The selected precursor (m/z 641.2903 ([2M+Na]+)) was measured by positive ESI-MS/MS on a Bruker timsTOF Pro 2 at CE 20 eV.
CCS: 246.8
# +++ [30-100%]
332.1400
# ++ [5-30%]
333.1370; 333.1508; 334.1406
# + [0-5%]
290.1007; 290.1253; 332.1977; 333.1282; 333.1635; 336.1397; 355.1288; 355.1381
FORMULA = C15H23N3O2S
FRAGMENTS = 332.1400 C15H23N3NaO2S+
RDBE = 6
